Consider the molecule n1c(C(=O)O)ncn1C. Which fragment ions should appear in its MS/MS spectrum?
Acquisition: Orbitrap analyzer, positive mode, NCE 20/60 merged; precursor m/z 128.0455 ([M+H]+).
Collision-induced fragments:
Dominant [30-100%]: [128.0451]
Intermediate [5-30%]: [83.0237]
Minor [0-5%]: [43.0290 55.0289 110.0346]
